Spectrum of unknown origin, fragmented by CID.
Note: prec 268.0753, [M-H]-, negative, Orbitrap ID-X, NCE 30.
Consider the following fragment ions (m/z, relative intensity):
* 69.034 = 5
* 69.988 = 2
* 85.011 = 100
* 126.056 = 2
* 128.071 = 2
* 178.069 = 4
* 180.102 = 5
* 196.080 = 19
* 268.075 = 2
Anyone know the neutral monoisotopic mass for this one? 269.0834
Which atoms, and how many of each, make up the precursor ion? C11H14N3O3S-
Formula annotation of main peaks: 69.034 C4H5O-
Annotate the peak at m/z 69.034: C4H5O-
Lost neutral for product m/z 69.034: C7H9N3O2S
MolecularFormula: C11H15N3O3S
Ring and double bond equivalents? 6
Functional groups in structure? carboxylic acid; amide; piperidine
2D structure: n1nsc(C(=O)N2CCCC(C(=O)O)C2)c1CC
